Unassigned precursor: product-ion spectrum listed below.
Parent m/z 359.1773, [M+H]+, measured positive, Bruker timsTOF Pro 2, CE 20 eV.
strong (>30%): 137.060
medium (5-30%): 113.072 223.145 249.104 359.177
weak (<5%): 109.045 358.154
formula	C20H23FN2O3
smiles	CCc1cc(C)c(C(=O)N2CCN(C(=O)Cc3ccccc3F)CC2)o1
